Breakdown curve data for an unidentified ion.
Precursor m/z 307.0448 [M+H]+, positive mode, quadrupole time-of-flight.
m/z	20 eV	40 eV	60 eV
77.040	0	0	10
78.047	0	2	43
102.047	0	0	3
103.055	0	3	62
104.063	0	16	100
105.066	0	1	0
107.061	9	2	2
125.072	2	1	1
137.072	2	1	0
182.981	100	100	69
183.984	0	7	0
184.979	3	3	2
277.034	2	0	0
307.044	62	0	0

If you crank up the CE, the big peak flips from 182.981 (C8H8Br+) to 104.063 (C8H8+).
FRAGMENTS	182.981 C8H8Br+, 104.063 C8H8+, 103.055 C8H7+, 77.040 C6H5+
FORMULA	C14H15BrN2O
SMILES	c1(C)ccc(CNc2ccc(CO)cn2)c(Br)c1
